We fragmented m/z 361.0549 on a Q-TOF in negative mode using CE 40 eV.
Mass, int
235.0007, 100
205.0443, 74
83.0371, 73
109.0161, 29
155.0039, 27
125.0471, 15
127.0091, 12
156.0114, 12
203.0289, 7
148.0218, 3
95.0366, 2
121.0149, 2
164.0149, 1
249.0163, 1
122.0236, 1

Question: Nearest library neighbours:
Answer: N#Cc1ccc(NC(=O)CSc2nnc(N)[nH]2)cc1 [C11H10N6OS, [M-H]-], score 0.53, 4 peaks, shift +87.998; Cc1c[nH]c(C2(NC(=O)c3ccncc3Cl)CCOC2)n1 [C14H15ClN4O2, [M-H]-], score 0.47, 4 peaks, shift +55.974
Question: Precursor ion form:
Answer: [M-H]-
Question: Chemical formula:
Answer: C14H14N6O2S2
Question: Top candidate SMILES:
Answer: O=C(CSCc1nc2sc3c(c2c(=O)[nH]1)CCC3)Nc1nnc[nH]1
